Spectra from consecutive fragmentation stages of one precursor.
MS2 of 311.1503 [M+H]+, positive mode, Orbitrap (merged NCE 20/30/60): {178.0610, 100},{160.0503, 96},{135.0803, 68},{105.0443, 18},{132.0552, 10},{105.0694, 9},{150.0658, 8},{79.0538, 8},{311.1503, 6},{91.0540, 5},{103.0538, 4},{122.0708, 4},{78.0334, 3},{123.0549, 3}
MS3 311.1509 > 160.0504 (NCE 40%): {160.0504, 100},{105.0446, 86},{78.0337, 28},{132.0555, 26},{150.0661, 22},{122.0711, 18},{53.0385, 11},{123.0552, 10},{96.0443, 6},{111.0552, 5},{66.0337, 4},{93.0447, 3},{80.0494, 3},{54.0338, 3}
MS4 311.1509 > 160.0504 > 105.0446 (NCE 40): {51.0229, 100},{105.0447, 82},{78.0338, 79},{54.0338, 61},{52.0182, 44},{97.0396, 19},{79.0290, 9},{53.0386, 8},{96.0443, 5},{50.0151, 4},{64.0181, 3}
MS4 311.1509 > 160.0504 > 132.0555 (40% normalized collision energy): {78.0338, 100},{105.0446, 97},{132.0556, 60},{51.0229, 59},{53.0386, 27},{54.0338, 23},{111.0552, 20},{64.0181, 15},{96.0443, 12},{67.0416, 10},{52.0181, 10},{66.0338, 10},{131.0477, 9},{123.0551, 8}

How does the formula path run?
C17H19N4O2+ -(C9H13NO)-> C8H6N3O+ -(C2HNO)-> C6H5N2+
C17H19N4O2+ -(C9H13NO)-> C8H6N3O+ -(CO)-> C7H6N3+
What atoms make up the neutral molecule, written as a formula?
C17H18N4O2
Proposed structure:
COc1cc(C)cc(CNC(=O)c2cnn3ccc(C)nc23)c1
